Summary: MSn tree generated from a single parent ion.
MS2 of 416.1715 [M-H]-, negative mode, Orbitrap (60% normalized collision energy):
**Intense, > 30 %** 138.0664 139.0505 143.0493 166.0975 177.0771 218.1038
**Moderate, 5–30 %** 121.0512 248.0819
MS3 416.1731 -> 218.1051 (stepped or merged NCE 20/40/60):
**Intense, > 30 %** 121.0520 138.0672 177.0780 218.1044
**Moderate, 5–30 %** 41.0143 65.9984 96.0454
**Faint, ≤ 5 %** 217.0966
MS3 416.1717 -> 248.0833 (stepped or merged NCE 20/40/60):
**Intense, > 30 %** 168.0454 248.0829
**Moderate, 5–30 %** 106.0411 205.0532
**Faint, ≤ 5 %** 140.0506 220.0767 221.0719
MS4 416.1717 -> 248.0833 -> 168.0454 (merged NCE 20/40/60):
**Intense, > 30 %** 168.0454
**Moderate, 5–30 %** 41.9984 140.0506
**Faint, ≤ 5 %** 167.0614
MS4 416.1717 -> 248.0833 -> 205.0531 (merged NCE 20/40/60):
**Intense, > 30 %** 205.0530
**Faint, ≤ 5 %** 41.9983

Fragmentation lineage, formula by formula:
C23H22N5O3- -(C13H10O2)-> C10H12N5O-
C23H22N5O3- -(C8H12N2O2)-> C15H10N3O- -(C4H4N2)-> C11H6NO-
C23H22N5O3- -(C8H12N2O2)-> C15H10N3O- -(CH3N2)-> C14H7NO-
- So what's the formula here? C23H23N5O3
- Which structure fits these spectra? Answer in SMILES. c1cccc2c(C(=O)Nc3cc(C)nn3-c3nc(=O)cc(CC)[nH]3)c(OCC)ccc12
